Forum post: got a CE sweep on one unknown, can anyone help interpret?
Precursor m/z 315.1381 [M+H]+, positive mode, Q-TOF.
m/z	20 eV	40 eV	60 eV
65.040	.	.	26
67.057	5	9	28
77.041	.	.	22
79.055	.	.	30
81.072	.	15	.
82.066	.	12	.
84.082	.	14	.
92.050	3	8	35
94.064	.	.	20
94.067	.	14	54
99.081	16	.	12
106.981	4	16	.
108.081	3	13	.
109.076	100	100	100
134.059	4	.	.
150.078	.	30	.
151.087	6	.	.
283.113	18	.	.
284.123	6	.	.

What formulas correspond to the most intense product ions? 283.113 C13H19N2O3S+, 109.076 C6H9N2+, 99.081 C6H11O+, 79.055 C6H7+, 77.041 C3H9S+, 65.040 C5H5+
Molecular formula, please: C14H22N2O4S
Translate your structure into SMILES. COC1(c2noc(CS(=O)(=O)C3CCCC3)n2)CCCC1
Name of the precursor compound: 5-[(cyclopentanesulfonyl)methyl]-3-(1-methoxycyclopentyl)-1,2,4-oxadiazole
